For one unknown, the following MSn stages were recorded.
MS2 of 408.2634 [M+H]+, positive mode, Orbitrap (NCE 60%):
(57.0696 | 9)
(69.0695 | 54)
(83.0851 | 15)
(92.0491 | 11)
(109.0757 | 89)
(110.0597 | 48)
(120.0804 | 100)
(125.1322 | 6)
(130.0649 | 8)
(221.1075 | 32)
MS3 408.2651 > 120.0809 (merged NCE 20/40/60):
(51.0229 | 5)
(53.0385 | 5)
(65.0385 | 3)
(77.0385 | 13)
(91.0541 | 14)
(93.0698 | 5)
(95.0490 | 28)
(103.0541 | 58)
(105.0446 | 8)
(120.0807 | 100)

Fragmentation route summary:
C25H34N3O2+ -(C17H24N2O2)-> C8H10N+
Question: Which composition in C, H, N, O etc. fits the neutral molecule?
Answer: C25H33N3O2
Question: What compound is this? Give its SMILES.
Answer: CC(C)C1CCC(C(=O)NC(Cc2ccccc2)C(=O)NCc2ccccn2)CC1
